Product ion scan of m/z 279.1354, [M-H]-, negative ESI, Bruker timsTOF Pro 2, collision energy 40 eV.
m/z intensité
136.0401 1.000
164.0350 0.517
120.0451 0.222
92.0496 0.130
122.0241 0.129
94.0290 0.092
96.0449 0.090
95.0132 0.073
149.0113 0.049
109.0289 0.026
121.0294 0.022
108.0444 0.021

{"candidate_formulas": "C14H20N2O4 (+1.3 ppm), C8H21N6O3P (+5.0 ppm), C12H17FN6O (-7.5 ppm); 18 CHNOPSFCl formulas within 10 ppm", "formula": "C14H20N2O4", "groups": "amide, pyridine", "smiles": "Cc1cc(O)cc(=O)n1CC(=O)N1CCOCC(C)C1"}
